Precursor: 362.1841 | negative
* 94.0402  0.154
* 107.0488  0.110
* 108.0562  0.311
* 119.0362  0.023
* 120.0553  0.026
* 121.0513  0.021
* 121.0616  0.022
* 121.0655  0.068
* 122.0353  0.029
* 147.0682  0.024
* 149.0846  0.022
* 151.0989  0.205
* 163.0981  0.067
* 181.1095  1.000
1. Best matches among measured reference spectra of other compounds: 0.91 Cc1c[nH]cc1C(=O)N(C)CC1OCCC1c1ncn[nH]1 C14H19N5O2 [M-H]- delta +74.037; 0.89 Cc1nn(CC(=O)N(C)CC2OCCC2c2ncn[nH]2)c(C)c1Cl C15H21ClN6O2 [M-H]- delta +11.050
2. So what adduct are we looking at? [M+HCOO]-
3. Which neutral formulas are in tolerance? C16H23N5O2 (+2.3 ppm), C10H25F2N5O4 (-4.9 ppm), C14H22F3N5 (+10.0 ppm); 16 CHNOPSFCl formulas within 10 ppm
4. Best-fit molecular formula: C16H23N5O2
5. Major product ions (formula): 181.1095 C8H13N4O-; 151.0989 C7H11N4-; 108.0562 C5H6N3-; 107.0488 C7H7O-; 94.0402 C4H4N3-
6. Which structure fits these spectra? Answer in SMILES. CCCc1[nH]ccc1C(=O)N(C)CC1OCCC1c1ncn[nH]1
7. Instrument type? Bruker timsTOF Pro 2
8. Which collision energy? 60 eV
9. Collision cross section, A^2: 180.5
